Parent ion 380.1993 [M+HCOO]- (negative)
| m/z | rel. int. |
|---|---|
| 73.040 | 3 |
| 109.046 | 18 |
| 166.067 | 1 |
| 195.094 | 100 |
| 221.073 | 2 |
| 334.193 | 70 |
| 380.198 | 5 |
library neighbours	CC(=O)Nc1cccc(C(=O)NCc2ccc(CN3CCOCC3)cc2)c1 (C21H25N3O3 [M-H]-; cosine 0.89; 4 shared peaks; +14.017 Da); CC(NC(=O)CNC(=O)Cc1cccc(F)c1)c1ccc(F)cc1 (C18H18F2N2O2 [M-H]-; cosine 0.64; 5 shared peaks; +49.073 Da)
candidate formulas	C18H26FN3O2 (+0.6 ppm), C11H26FN9S (-1.5 ppm), C15H27F2N3O3 (-2.8 ppm), C21H25N3O (+4.0 ppm); 18 CHNOPSFCl formulas within 10 ppm
formula	C18H26FN3O2
fragments	334.193 C18H25FN3O2-, 195.094 C10H12FN2O-, 109.046 C7H6F-, 73.040 C2H5N2O-
smiles	C1CCC(C)C(NC(=O)NCC(=O)NCCc2ccc(F)cc2)C1
name	N-[2-(4-fluorophenyl)ethyl]-2-{[(2-methylcyclohexyl)carbamoyl]amino}acetamide
instrument	Bruker timsTOF Pro 2
collision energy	stepped 20/40/60 eV
ccs	194.2
